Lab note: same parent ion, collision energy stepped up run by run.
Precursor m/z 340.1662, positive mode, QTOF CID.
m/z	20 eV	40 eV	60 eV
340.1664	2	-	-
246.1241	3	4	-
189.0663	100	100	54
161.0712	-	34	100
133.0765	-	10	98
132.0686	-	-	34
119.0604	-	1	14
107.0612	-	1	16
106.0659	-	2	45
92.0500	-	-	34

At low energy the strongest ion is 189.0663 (C10H9N2O2+), but at high energy 161.0712 (C9H9N2O+) outgrows it.
Adduct	[M+H]+
Fragments	189.0663 C10H9N2O2+; 161.0712 C9H9N2O+; 133.0765 C8H9N2+; 132.0686 C8H8N2+; 119.0604 C7H7N2+; 107.0612 C6H7N2+; 106.0659 C7H8N+; 92.0500 C6H6N+
Formula	C19H21N3O3
Smiles	CC(COc1ccccc1)NC(=O)c1ccc2c(c1)NC(=O)CN2C
